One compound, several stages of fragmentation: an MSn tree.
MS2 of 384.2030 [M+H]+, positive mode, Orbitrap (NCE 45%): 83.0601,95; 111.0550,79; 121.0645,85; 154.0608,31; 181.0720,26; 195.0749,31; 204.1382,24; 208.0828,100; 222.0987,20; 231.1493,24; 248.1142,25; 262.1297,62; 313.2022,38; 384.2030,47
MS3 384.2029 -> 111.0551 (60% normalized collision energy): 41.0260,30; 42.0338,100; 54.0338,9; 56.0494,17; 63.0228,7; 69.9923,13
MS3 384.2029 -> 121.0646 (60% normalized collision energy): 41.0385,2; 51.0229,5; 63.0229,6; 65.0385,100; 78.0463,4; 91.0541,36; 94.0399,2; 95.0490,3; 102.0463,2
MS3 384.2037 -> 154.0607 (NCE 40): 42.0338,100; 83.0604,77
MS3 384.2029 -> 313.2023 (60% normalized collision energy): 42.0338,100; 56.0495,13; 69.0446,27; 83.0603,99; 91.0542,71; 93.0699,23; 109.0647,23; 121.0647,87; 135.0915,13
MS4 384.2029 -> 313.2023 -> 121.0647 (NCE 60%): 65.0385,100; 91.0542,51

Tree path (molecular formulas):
C20H26N5O3+ -(C12H17N5O2)-> C8H9O+
{"formula": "C20H25N5O3", "smiles": "COc1ccccc1CC1CCN(c2nc3c(c(=O)[nH]c(=O)n3C)n2C)CC1"}
